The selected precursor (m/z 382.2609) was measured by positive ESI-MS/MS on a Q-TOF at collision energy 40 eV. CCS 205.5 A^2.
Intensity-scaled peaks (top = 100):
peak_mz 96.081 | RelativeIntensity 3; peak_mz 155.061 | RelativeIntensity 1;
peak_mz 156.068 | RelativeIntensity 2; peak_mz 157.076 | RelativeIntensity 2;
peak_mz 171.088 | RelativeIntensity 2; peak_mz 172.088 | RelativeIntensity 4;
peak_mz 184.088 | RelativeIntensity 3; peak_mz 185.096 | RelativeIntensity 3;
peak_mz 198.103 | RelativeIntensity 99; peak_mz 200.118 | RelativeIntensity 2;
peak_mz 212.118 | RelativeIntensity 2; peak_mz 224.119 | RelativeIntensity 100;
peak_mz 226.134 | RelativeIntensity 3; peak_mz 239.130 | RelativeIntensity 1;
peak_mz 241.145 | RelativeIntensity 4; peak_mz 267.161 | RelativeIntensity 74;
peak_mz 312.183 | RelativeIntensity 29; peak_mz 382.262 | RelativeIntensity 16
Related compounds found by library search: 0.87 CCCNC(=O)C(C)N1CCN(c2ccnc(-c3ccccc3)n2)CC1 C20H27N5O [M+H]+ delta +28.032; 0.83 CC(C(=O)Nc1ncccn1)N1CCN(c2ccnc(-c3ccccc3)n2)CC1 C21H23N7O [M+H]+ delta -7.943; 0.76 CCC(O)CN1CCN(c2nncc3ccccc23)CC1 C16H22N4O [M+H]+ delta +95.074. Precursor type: [M+H]+. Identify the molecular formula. C22H31N5O. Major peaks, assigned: 267.161 C16H19N4+; 224.119 C14H14N3+; 198.103 C12H12N3+. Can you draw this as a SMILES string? CCC(C)(C)NC(=O)C(C)N1CCN(c2ccnc(-c3ccccc3)n2)CC1.
